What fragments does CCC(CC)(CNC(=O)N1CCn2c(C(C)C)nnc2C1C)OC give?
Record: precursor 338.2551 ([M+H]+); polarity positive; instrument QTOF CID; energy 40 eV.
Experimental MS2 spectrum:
DOMINANT, > 30 %: 138.1032; 181.1457; 195.1498; 207.1247 | INTERMEDIATE, 5–30 %: 70.0653; 112.0874; 123.0792; 138.0672; 165.0776; 165.1143; 179.1297; 224.1505; 306.2293 | MINOR, ≤ 5 %: 70.0288; 87.0555; 113.0719; 164.1176; 181.1083
Collision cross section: 185.6
